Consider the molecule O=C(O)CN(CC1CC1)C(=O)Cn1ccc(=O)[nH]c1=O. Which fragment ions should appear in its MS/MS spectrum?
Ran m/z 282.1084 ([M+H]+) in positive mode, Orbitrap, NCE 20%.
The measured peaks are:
BIG PEAKS | 55.0540	130.0859	153.0290
MID-SIZE PEAKS | 82.0283	84.0804	88.0389	125.0341	228.0613
